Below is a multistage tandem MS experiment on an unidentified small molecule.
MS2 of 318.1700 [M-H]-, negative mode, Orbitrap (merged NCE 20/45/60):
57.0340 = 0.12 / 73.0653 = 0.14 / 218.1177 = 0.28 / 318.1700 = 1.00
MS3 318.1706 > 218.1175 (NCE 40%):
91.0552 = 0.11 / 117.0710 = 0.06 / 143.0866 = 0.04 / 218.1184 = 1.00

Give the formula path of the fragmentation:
C18H24NO4- -(C5H8O2)-> C13H16NO2-
Q: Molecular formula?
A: C18H25NO4
Q: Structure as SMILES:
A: CC(C)(C)OC(=O)N1CCC(Cc2ccccc2)(C(=O)O)CC1
